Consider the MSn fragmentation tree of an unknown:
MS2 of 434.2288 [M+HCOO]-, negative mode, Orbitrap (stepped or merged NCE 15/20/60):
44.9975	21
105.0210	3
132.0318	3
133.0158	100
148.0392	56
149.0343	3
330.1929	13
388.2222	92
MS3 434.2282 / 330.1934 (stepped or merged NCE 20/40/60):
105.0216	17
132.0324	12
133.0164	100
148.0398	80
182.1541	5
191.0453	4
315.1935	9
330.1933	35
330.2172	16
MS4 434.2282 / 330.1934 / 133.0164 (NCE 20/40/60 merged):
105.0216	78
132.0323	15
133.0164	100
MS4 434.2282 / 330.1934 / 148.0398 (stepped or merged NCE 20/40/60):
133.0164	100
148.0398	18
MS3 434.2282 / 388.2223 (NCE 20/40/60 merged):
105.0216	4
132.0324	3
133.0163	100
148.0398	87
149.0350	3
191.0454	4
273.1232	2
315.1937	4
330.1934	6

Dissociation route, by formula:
C22H32N3O6-, minus CH2O2 gives C21H30N3O4-
formula: C21H31N3O4
smiles: COc1cc(C=NNC(=O)C2CCC(C(C)(C)C)CC2)ccc1OCC(N)=O
